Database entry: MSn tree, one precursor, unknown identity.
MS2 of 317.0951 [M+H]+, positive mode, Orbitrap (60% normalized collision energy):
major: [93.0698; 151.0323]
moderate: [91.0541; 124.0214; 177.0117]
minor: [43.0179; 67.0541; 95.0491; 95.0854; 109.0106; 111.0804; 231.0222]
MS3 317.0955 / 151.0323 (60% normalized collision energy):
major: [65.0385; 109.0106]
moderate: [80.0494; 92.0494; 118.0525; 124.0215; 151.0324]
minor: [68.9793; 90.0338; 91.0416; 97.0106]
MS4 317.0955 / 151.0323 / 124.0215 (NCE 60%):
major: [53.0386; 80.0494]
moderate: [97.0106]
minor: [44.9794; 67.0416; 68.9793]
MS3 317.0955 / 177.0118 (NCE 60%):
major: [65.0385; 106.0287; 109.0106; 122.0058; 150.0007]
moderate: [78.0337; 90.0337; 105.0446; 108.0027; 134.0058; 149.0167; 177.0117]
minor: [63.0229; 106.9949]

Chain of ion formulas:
C16H17N2O3S+, minus C9H10O3 gives C7H7N2S+, minus CHN gives C6H6NS+
C16H17N2O3S+, minus C8H12O2 gives C8H5N2OS+
FORMULA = C16H16N2O3S
SMILES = C1C=C(C)CC(C(=O)Nc2nc3ccccc3s2)C1C(=O)O
